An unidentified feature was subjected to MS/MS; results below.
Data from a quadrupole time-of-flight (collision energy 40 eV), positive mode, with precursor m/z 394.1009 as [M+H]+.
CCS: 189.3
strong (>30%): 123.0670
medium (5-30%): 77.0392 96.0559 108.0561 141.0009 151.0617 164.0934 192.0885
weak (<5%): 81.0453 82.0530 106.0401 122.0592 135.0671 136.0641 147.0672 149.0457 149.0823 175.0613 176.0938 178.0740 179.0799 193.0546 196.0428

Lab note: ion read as [M+H]+, so M = 394.1009 - 1.0073 = 393.0936 Da.
Mass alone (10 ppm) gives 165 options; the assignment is C16H19N5O3S2, error +1.8 ppm, RDBE 10.
Fragment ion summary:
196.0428 C9H10NO2S+, loss of C7H10N4OS
192.0885 C8H10N5O+, loss of C8H10O2S2
164.0934 C7H10N5+, loss of C9H10O3S2
151.0617 C6H7N4O+, loss of C10H13NO2S2
141.0009 C6H5O2S+, loss of C10H15N5OS
135.0671 C6H7N4+, loss of C10H13NO3S2
123.0670 C5H7N4+, loss of C11H13NO3S2
77.0392 C6H5+, loss of C10H15N5O3S2; phenyl
Observed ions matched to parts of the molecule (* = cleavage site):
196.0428 *CCC(*)NS(=O)(=O)c1ccccc1
192.0885 *CC(N*)c1nc(-c2ccn(C)n2)no1
151.0617 *c1nc(-c2ccn(C)n2)no1
141.0009 *S(=O)(=O)c1ccccc1
Matched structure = N-{1-[3-(1-methyl-1H-pyrazol-3-yl)-1,2,4-oxadiazol-5-yl]-3-(methylsulfanyl)propyl}benzenesulfonamide, C16H19N5O3S2, CSCCC(NS(=O)(=O)c1ccccc1)c1nc(-c2ccn(C)n2)no1
